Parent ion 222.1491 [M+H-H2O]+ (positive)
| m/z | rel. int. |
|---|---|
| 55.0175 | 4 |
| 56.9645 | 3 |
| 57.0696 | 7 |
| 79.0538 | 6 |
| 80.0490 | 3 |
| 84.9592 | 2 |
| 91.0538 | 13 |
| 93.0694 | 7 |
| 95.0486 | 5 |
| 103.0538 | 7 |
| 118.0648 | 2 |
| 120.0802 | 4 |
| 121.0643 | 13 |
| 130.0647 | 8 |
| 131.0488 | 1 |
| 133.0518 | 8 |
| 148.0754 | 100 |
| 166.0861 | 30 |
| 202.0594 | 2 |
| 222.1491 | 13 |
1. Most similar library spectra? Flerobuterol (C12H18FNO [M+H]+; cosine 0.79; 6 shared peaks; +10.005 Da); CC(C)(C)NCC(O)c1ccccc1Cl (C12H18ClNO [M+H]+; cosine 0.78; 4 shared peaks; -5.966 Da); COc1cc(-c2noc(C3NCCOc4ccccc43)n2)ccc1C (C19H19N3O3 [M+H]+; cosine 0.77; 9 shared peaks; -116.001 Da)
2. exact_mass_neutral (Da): 239.1521
3. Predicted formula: C13H21NO3
4. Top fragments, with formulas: 166.0861 C9H12NO2+, 148.0754 C9H10NO+, 133.0518 C8H7NO+, 121.0643 C8H9O+, 91.0538 C7H7+
5. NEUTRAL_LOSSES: C4H8 (butene) to 166.0861
6. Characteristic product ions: 91.0538 = benzyl/tropylium, 57.0696 = butyl cation
7. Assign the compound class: Benzenoids > Benzene and substituted derivatives > Benzyl alcohols
8. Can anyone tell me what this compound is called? Salbutamol
9. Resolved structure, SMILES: CC(C)(C)NCC(O)c1ccc(O)c(CO)c1
10. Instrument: Orbitrap ID-X
11. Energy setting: stepped or merged NCE 20/30/60
